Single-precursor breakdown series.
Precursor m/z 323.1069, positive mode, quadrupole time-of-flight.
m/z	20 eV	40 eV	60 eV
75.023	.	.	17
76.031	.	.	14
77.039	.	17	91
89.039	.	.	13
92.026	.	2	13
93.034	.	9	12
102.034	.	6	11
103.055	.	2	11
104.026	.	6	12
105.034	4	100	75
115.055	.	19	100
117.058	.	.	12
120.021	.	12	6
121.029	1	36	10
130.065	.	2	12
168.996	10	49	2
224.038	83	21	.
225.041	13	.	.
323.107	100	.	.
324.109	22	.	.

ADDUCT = [M+H]+
FRAGMENTS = 224.038 C10H10NO3S+; 168.996 C7H5O3S+; 130.065 C9H8N+; 105.034 C7H5O+; 104.026 C7H4O+; 102.034 C7H4N+; 93.034 C6H5O+; 92.026 C6H4O+
FORMULA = C15H18N2O4S
NAME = 3-{3-oxa-6-azabicyclo[3.1.1]heptane-6-carbonyl}-N-(prop-2-en-1-yl)benzene-1-sulfonamide
SMILES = C=CCNS(=O)(=O)c1cccc(C(=O)N2C3COCC2C3)c1
